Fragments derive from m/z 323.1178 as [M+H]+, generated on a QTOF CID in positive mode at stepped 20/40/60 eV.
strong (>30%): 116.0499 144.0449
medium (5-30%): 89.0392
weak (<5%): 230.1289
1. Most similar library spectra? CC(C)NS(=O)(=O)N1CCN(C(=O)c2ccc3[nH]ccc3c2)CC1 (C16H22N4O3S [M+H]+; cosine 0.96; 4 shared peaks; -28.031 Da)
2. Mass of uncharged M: 322.1100
3. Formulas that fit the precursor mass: C14H18N4O3S (+1.7 ppm), C11H16F2N4O5 (+5.1 ppm), C12H23ClF3O2P (+9.0 ppm); 60 CHNOPSFCl formulas within 10 ppm
4. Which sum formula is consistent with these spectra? C14H18N4O3S
5. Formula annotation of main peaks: 144.0449 C9H6NO+, 116.0499 C8H6N+
6. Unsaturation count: 8
7. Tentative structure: CNS(=O)(=O)N1CCN(C(=O)c2cccc3cc[nH]c23)CC1
